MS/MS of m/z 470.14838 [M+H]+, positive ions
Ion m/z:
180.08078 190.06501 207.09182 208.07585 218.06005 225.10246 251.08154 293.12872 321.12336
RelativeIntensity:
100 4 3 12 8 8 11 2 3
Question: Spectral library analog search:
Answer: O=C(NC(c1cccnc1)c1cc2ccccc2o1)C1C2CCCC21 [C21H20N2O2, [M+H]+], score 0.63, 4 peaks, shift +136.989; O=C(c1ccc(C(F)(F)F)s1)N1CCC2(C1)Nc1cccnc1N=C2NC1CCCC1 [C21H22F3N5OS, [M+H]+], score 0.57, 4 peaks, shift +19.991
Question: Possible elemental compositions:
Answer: C15H26ClF2N9S2 (+0.4 ppm), C20H20ClF4N7 (+1.3 ppm), C22H20F5N3O3 (-2.9 ppm), C11H29Cl2N9O5S (+4.6 ppm); 150 CHNOPSFCl formulas within 5 ppm
Question: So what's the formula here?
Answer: C22H20F5N3O3
Question: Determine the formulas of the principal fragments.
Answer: 321.12336 C19H17N2O3+; 251.08154 C15H11N2O2+; 225.10246 C14H13N2O+; 218.06005 C15H8NO+; 208.07585 C14H10NO+; 207.09182 C14H11N2+; 190.06501 C6H9F5N+; 180.08078 C13H10N+
Question: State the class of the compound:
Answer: Dibenzazepines
Question: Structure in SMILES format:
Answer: CC(C)(C(=O)NCC(F)(F)C(F)(F)F)C(=O)NC1C(=O)Nc2ccccc2-c2ccccc21
Question: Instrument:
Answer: Orbitrap ID-X
Question: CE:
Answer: NCE 30%
